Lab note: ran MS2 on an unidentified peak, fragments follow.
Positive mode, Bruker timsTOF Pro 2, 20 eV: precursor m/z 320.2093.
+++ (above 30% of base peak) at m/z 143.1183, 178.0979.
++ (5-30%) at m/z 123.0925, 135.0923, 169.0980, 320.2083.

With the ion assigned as [M+H]+, the free molecule has mass 320.2093 - 1.0073 = 319.2020.
The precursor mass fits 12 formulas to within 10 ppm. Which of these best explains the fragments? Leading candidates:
C13H26FN5O3 +0.2 ppm, 30%
C16H25N5O2 +3.8 ppm, 100%
C11H26ClN9 +6.4 ppm, 90%
C11H23F2N9 -7.6 ppm, 97%
Evidence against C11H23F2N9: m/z 169.0980 is matched only by C8H13N2O2+ from C16H25N5O2.
Final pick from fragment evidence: C16H25N5O2, at +3.8 ppm, RDBE 7.
Key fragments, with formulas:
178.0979 C9H12N3O+, loss of C7H14N2O
169.0980 C8H13N2O2+, loss of C8H13N3
143.1183 C7H15N2O+, loss of C9H11N3O
135.0923 C8H11N2+, loss of C8H15N3O2
123.0925 C7H11N2+, loss of C9H15N3O2
The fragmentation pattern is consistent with CC(=O)NC1CCCN(C(=O)NCc2cccnc2N(C)C)C1, formula C16H25N5O2.
